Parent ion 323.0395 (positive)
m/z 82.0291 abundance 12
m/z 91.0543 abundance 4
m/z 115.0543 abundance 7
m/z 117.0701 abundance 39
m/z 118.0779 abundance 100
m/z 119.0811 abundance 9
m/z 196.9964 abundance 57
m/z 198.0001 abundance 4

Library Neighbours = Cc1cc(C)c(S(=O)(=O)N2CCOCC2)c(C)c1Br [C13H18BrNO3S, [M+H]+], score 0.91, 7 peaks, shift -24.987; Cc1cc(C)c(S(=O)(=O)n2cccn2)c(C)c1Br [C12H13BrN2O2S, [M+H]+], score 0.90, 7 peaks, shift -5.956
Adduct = [M+H]+
Neutral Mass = 322.0317
Formula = C14H15BrN2O2
Precursor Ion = C14H16BrN2O2+
Fragments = 196.9964 C9H10Br+; 118.0779 C9H10+; 117.0701 C9H9+; 115.0543 C9H7+; 91.0543 C7H7+; 82.0291 C4H4NO+
Groups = amide; benzene ring; aryl bromide
Smiles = Cc1c(Br)cccc1CCNC(=O)Cc1ccon1
Instrument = Bruker timsTOF Pro 2
Collision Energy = 40 eV
Ccs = 163.1
